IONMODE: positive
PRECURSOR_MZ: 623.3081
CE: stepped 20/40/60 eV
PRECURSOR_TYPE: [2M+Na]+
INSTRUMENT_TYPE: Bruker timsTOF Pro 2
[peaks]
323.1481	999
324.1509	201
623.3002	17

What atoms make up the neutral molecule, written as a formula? C16H20N4O2. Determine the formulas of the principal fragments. 323.1481 C16H20N4NaO2+.
